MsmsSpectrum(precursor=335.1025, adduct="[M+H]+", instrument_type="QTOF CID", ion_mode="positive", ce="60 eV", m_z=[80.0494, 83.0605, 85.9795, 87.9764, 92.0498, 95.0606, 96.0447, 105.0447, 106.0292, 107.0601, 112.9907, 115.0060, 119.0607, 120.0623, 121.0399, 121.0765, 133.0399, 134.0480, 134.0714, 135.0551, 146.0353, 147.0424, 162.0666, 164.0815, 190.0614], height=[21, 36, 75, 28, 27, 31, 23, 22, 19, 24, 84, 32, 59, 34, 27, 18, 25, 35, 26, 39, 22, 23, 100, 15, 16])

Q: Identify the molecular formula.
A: C14H15ClN6O2
Q: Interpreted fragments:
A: 162.0666 C8H8N3O+; 119.0607 C7H7N2+; 112.9907 C4H2ClN2+
Q: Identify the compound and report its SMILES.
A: CN1C(=O)CC(NC(=O)c2ncncc2Cl)C1c1ccnn1C
